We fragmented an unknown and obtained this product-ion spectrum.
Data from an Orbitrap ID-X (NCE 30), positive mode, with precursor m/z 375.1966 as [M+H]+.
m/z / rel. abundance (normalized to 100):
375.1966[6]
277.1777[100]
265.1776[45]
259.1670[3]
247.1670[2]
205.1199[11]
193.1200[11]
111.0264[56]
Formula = C18H26N6OS
Name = GV-58
Smiles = CCCn1cnc2c(NCc3ccc(C)s3)nc(NC(CC)CO)nc21
